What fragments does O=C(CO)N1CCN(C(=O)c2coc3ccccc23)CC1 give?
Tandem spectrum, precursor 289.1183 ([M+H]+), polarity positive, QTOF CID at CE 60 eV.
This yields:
MZ,Rel. Int.,Annotation
63.023,0.03,
89.039,1.00,C7H5+
117.034,0.12,C8H5O+
145.029,0.72,C9H5O2+
CCS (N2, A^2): 168.4
